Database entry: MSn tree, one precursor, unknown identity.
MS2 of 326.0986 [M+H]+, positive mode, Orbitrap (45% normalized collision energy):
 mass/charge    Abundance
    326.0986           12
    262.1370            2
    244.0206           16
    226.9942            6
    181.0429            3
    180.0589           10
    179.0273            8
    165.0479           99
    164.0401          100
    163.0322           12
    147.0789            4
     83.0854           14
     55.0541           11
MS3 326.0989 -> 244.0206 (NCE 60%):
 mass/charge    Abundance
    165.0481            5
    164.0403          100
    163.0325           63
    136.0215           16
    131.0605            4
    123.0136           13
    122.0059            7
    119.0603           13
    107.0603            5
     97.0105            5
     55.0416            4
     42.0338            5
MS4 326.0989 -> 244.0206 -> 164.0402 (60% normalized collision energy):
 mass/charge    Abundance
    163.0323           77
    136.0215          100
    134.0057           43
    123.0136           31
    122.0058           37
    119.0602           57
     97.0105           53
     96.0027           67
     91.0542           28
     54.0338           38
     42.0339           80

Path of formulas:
C14H20N3O2S2+ -(C6H10)-> C8H10N3O2S2+ -(H2NO2S)-> C8H8N2S+
FORMULA	C14H19N3O2S2
SMILES	Cn1nccc1-c1csc(S(=O)(=O)NC2CCCCC2)c1
NAME	N-CYCLOHEXYL-4-(1-METHYL-1H-PYRAZOL-5-YL)THIOPHENE-2-SULFONAMIDE
